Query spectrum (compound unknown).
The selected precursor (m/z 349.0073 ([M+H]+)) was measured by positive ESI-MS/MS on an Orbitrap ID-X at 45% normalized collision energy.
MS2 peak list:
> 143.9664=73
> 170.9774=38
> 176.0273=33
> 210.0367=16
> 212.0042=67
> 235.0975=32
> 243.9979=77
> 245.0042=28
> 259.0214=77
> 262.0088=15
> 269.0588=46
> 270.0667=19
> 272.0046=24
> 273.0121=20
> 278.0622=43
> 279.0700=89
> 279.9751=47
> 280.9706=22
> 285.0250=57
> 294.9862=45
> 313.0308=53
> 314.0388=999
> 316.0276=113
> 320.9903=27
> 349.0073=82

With [M+H]+ as the ion type, we get M = 349.0073 - 1.0073 = 348.0000.
For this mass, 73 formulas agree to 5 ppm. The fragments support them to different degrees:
C8H9ClF3N4O4P -0.5 ppm, 79%
C15H10Cl2N4S -0.9 ppm, 93%
C9H9Cl2F3N4O3 -1.0 ppm, 84%
C10H7ClF2N6O2S -2.2 ppm, 89%
C10H13Cl2F2N2O3P -2.5 ppm, 81%
C10H7ClF2N6O2S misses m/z 279.0700; C15H10Cl2N4S gets it as C15H11N4S+.
The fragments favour C15H10Cl2N4S (-0.9 ppm; RDBE 12).
Fragment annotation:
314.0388 C15H11ClN4S+, loss of a chlorine radical (Cl)
313.0308 C15H10ClN4S+, loss of hydrogen chloride (ClH)
279.0700 C15H11N4S+, loss of Cl2
212.0042 C8H7ClN3S+, loss of C7H4ClN
143.9664 C5H3ClNS+, loss of C10H8ClN3
Pieces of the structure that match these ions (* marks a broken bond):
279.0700 *c1cc2c(s1)-n1c(C)nnc1CN=C2c1ccccc1*
212.0042 *Cc1nnc(C)n1-c1sc(Cl)cc1*
In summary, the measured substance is Cc1nnc2n1-c1sc(Cl)cc1C(c1ccccc1Cl)=NC2, of composition C15H10Cl2N4S.
